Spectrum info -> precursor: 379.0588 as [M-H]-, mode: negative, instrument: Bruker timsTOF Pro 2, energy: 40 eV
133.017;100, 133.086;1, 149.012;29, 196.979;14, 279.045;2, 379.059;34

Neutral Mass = 380.0654
Formula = C14H15F3N2O5S
Fragments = 196.979 C7H3NO4S-; 133.017 C7H3NO2-
Groups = sulfonamide, benzene ring, piperidine, trifluoromethyl
Smiles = c12cc(S(=O)(=O)N3CCCC(OCC(F)(F)F)C3)ccc1[nH]c(=O)o2
